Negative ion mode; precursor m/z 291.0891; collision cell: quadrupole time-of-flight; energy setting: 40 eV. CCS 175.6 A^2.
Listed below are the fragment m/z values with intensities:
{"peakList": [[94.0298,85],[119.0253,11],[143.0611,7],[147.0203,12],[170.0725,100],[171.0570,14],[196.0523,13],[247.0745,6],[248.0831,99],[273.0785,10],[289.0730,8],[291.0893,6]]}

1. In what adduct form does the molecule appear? [M-H]-
2. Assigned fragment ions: 273.0785 C16H9N4O-, 196.0523 C11H6N3O-, 170.0725 C10H8N3-, 119.0253 C6H3N2O-, 94.0298 C5H4NO-
3. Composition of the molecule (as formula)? C16H12N4O2
4. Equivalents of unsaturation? 13
5. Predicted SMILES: O=C(Nc1ccc(-c2ccccn2)cn1)c1cncc(O)c1
